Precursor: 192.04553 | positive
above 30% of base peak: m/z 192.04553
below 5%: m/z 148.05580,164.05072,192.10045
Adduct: [M+H]+
Formula: C10H6FNO2
Name: 6-Fluoroquinoline-3-carboxylic acid
Smiles: O=C(O)c1cnc2ccc(F)cc2c1
Instrument: Orbitrap ID-X
Collision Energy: 20% (normalized)
